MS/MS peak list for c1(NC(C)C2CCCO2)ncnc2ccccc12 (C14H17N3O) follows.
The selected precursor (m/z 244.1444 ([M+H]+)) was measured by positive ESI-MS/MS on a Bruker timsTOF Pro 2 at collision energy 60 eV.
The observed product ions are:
large, over 30% at m/z 129.045,102.034.
medium, 5 to 30% at m/z 146.072,145.076,131.060,128.050,119.061,92.050,77.039,75.023.
small, up to 5% at m/z 157.076,76.018.
Collision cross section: 156.3
